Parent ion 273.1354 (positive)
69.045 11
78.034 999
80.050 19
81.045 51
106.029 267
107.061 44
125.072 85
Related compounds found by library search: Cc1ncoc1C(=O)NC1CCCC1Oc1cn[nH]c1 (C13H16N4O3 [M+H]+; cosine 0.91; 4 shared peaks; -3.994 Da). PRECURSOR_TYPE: [M+H]+. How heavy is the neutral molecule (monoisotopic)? 272.1273. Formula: C14H16N4O2. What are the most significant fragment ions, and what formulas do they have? 125.072 C6H9N2O+; 107.061 C6H7N2+; 106.029 C6H4NO+; 81.045 C4H5N2+; 78.034 C5H4N+. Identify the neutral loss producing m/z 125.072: C8H8N2O. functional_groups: amide, pyridine, morpholine, pyrazole. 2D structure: N1(C(=O)c2cccnc2)CCOC(Cn2cccn2)C1. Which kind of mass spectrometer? Bruker timsTOF Pro 2. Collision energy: 60 eV. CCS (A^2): 159.0.
